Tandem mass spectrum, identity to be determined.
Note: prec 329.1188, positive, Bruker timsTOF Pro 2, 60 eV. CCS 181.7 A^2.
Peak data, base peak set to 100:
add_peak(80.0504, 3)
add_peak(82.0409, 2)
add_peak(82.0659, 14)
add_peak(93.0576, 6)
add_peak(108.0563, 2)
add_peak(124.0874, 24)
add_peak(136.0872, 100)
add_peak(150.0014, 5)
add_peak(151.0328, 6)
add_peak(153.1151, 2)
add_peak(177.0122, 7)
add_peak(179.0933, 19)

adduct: [M+H]+
formula: C15H16N6OS
groups: urea; benzene ring; thiazole
smiles: O=C(NCc1nnc2n1CCCC2)Nc1nc2ccccc2s1
name: 1-(1,3-benzothiazol-2-yl)-3-({5H,6H,7H,8H-[1,2,4]triazolo[4,3-a]pyridin-3-yl}methyl)urea
